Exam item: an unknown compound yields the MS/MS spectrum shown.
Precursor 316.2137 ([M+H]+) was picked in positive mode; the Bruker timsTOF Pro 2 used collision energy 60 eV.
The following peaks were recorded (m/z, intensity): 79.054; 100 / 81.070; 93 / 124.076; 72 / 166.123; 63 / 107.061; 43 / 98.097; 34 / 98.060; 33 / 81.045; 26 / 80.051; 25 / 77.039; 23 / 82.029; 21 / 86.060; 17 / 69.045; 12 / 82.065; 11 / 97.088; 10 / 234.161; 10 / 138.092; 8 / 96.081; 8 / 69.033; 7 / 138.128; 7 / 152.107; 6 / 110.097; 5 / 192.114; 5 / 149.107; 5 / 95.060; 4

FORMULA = C17H25N5O
NAME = 4-(2-methyl-1H-imidazol-1-yl)-1-{2-[(1H-pyrazol-1-yl)methyl]piperidin-1-yl}butan-1-one
SMILES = Cc1nccn1CCCC(=O)N1CCCCC1Cn1cccn1
